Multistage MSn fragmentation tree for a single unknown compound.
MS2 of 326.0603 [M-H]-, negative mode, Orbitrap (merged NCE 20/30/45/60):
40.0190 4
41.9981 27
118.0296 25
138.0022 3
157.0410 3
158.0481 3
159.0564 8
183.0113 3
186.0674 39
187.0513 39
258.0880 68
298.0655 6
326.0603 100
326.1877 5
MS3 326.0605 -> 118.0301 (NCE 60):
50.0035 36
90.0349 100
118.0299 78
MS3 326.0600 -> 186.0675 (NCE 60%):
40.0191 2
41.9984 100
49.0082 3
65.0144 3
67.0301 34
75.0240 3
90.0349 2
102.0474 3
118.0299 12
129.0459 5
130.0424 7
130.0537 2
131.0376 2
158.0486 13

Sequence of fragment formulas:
C16H12N3O3S- -(C6H4O2S)-> C10H8N3O-
FORMULA: C16H13N3O3S
SMILES: O=C(NCc1ccsc1)c1cc(-c2ccc3c(c2)OCO3)n[nH]1
